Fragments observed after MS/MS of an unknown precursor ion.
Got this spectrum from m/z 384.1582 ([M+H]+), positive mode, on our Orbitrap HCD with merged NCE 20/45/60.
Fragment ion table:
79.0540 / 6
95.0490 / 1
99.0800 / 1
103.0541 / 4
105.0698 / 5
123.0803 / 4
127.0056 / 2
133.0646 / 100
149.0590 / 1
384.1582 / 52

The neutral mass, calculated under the [M+H]+ assumption, is 384.1582 - 1.0073 = 383.1509 Da.
Filtering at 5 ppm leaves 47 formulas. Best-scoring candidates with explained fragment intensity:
C20H21F4NO2 +0.2 ppm, 100%
C20H22ClN5O -1.0 ppm, 100%
C25H21NO3 -3.2 ppm, 100%
Both C20H22ClN5O and C25H21NO3 account for the product ions equally. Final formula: C20H22ClN5O (-1.0 ppm, RDBE 12).
Peak-by-peak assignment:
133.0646 C9H9O+, loss of C11H14ClN5
105.0698 C8H9+, loss of C12H14ClN5O
103.0541 C8H7+, loss of C12H16ClN5O
79.0540 C6H7+, loss of C14H16ClN5O
The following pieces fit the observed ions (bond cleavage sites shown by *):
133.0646 *C(=O)c1ccc(CC)cc1
105.0698 *c1ccc(CC)cc1
103.0541 *c1ccc(CC)cc1
79.0540 *c1ccc(*)cc1
Thus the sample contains 1-{6-CHLORO-[1,2,4]TRIAZOLO[4,3-A]PYRIDIN-3-YL}-4-(4-ETHYLBENZOYL)-1,4-DIAZEPANE (C20H22ClN5O), drawn as CCc1ccc(C(=O)N2CCCN(c3nnc4ccc(Cl)cn34)CC2)cc1.
